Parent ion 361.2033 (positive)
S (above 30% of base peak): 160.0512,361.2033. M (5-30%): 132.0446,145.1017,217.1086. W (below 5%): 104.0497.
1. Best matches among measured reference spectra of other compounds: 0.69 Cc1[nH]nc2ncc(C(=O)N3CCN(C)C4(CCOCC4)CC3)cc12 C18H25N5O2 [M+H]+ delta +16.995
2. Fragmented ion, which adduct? [M+H]+
3. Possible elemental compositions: C21H29ClN2O (-2.3 ppm), C22H24N4O (+2.8 ppm), C15H21FN10 (+7.1 ppm), C11H26F2N6O5 (+7.6 ppm); 48 CHNOPSFCl formulas within 10 ppm
4. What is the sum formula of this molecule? C22H24N4O
5. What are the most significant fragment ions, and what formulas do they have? 217.1086 C11H13N4O+; 160.0512 C8H6N3O+; 145.1017 C11H13+
6. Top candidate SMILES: Cc1ccccc1C1CC(N(C(=O)c2ccc3c(c2)nnn3C)C2CC2)C1
7. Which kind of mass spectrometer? Bruker timsTOF Pro 2
8. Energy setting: 20 eV
9. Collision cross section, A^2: 195.0
